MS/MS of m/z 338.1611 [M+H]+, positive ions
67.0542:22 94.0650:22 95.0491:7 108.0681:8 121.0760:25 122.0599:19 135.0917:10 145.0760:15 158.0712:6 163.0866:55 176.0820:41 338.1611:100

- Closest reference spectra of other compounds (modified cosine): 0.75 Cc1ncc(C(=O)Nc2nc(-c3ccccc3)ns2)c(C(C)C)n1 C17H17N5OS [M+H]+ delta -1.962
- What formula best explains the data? C18H19N5O2
- Any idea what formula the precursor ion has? C18H20N5O2+
- Annotated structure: Cc1ncc(C(=O)Oc2ccc(-c3ncn(C)n3)cc2)c(C(C)C)n1
- MS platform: Orbitrap ID-X
- Which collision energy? merged NCE 20/45/60
